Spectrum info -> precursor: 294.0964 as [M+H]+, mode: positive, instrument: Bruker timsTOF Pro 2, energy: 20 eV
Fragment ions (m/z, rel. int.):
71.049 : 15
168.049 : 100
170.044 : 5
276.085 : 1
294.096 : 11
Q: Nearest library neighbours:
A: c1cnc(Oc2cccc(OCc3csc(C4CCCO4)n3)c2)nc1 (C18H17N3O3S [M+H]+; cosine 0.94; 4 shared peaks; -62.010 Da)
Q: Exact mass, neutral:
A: 293.0886
Q: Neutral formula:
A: C15H16FNO2S
Q: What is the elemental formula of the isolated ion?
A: C15H17FNO2S+
Q: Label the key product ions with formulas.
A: 71.049 C4H7O+
Q: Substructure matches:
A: benzene ring; thiazole; aryl fluoride
Q: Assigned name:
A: 4-[(3-fluoro-4-methylphenoxy)methyl]-2-(oxolan-2-yl)-1,3-thiazole
Q: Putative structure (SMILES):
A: C1CCOC1c1nc(COc2ccc(C)c(F)c2)cs1
